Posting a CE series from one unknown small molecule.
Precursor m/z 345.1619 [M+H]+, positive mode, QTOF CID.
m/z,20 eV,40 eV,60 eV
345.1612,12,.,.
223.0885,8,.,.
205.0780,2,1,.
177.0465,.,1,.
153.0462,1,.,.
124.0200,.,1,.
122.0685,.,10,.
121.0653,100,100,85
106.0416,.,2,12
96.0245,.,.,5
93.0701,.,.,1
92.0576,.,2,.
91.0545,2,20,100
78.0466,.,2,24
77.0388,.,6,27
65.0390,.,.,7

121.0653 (C8H9O+) dominates at low energy and 91.0545 (C7H7+) at high energy.
Question: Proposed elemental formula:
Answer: C19H21FN2O3
Question: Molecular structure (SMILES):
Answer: COc1cccc(CN(CC2CCCO2)C(=O)c2ccc(F)cn2)c1
